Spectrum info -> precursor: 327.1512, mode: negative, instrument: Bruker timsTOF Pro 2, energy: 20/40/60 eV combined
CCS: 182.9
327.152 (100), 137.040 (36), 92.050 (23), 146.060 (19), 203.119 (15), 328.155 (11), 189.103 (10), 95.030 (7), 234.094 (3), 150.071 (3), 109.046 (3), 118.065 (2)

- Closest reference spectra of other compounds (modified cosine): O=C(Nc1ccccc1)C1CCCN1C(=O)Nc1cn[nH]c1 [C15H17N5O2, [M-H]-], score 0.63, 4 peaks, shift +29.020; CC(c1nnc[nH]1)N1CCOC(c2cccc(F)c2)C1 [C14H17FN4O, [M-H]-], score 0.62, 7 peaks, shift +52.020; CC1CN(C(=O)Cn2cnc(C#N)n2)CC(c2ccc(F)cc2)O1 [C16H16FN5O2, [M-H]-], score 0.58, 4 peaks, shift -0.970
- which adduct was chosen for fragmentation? [M-H]-
- Neutral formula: C19H21FN2O2
- Count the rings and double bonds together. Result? 10
- SMILES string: CC(C(=O)Nc1ccccc1)N1CCOC(c2cccc(F)c2)C1
